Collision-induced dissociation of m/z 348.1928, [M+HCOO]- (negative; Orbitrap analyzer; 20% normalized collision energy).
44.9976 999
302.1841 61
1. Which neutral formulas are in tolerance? C17H25N3O2 (-0.3 ppm), C10H25N9S (-2.5 ppm), C14H26FN3O3 (-4.0 ppm), C10H22FN9O (+4.8 ppm); 6 CHNOPSFCl formulas within 5 ppm
2. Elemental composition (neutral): C17H25N3O2
3. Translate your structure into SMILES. Cc1cc(N2CCC(CNC(=O)C3CCOC3)CC2)ccn1
